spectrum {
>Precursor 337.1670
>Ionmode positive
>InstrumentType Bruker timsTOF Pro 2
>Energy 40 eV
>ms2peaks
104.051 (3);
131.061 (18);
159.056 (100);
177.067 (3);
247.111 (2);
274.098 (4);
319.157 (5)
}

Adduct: [M+H]+
Formula: C19H20N4O2
Fragments: 319.157 C19H19N4O+, 159.056 C9H7N2O+, 131.061 C8H7N2+
Smiles: Cc1cccc2nc(C(=O)Nc3ccc(CC(=O)N(C)C)cc3)cn12
